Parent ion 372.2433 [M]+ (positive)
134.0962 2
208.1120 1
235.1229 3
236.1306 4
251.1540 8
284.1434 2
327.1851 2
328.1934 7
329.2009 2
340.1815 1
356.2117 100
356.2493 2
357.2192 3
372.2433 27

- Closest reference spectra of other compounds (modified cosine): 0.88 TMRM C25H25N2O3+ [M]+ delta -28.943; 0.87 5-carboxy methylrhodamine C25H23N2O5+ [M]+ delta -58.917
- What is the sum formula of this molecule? C25H30N3+
- What's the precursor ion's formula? C25H30N3+
- Annotate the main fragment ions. 356.2117 C24H26N3+, 328.1934 C23H24N2+, 251.1540 C17H19N2+
- Functional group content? aniline nitrogen, benzene ring
- Canonical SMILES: CN(C)c1ccc(C(=C2C=CC(=[N+](C)C)C=C2)c2ccc(N(C)C)cc2)cc1
- Name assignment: Gentian violet cation
- Instrument: Orbitrap ID-X
- CE: 60% (normalized)
